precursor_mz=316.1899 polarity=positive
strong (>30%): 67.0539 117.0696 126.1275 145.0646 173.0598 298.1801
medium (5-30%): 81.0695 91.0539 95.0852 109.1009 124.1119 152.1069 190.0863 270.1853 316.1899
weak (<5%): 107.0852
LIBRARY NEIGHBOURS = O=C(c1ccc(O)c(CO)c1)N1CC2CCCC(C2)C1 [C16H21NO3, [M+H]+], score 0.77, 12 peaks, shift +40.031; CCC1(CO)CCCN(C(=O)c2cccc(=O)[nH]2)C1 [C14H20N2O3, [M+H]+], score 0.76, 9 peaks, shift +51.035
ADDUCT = [M+H]+
FORMULA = C19H25NO3
PRECURSOR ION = C19H26NO3+
SMILES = O=C(O)C(CC(=O)N1CC2CCCCC2C1)Cc1ccccc1
NAME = Mitiglinide
INSTRUMENT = Orbitrap ID-X
COLLISION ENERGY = merged NCE 20/30/60
